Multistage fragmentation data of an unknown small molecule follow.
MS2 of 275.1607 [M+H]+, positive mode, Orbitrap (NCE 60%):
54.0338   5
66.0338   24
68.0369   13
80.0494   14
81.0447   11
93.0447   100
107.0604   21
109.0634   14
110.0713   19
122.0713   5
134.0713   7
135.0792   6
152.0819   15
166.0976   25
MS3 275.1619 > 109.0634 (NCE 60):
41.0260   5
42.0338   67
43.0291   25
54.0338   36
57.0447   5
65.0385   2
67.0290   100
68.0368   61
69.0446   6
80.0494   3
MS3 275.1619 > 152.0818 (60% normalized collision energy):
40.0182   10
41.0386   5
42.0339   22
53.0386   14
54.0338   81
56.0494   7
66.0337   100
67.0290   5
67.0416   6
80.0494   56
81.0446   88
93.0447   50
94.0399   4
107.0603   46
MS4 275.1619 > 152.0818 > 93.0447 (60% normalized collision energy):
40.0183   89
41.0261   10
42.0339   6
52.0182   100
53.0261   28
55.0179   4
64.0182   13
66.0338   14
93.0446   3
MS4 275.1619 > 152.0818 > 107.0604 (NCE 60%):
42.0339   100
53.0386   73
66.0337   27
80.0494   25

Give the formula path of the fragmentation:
C13H19N6O+ -(C8H12N3O)-> C5H7N3+
C13H19N6O+ -(C6H9N3)-> C7H10N3O+ -(C2H5NO)-> C5H5N2+
C13H19N6O+ -(C6H9N3)-> C7H10N3O+ -(CH3NO)-> C6H7N2+
formula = C13H18N6O
smiles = COCc1nc(C)cc(N2CC(c3n[nH]c(C)n3)C2)n1
